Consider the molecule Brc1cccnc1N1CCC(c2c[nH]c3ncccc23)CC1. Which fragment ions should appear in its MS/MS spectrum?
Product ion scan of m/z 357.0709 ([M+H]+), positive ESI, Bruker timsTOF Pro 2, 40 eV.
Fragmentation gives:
strong (>30%): 184.9712
medium (5-30%): 119.0610 120.0685 157.0759 159.0926 210.9869 237.0034 239.0183
